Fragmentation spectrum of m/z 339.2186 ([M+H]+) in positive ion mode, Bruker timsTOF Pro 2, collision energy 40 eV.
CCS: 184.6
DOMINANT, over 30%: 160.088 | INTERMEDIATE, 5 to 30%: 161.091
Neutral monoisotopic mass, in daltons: 338.2107
Formula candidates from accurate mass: C20H26N4O (+2.0 ppm), C15H26F4N4 (+5.8 ppm), C13H23FN10 (+6.5 ppm), C14H31ClN4O3 (+8.4 ppm), C18H36Cl2O (-8.9 ppm); 25 CHNOPSFCl formulas within 10 ppm
Chemical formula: C20H26N4O
Annotate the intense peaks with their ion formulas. 160.088 C9H10N3+
Any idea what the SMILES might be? Cc1nn(C)c2ncc(CN(Cc3ccccc3)CC(C)(C)O)cc12
Name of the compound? 1-[benzyl({1,3-dimethyl-1H-pyrazolo[3,4-b]pyridin-5-yl}methyl)amino]-2-methylpropan-2-ol
